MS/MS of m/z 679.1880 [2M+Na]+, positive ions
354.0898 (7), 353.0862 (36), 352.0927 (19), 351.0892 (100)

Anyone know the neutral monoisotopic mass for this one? 328.0990
Which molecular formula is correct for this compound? C15H18ClFN2O3
MS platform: Bruker timsTOF Pro 2
Energy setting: 20/40/60 eV combined
Collision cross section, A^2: 258.3
